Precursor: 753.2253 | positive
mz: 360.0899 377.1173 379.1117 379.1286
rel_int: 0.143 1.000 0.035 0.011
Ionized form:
[2M+H]+
Molecular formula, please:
C18H20N2O5S
Top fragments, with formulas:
360.0899 C18H18NO5S+
What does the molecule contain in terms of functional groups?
amide, sulfone, benzene ring, furan
SMILES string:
c1cc(C(=O)NC2CCCC2C(N)=O)oc1CS(=O)(=O)c1ccccc1
Molecule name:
5-[(benzenesulfonyl)methyl]-N-(2-carbamoylcyclopentyl)furan-2-carboxamide
Which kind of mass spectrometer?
Bruker timsTOF Pro 2
Which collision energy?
20 eV
CCS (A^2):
258.1
